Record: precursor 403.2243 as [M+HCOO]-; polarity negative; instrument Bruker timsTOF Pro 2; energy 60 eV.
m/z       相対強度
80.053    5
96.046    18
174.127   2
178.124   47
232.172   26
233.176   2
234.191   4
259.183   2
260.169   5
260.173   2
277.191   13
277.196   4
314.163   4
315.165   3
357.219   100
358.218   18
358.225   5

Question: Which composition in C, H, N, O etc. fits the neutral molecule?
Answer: C21H30N2O3
Question: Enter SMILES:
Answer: CC(C)C(NC(=O)C12CC3CC(CC(C3)C1)C2)C(=O)NCc1ccoc1
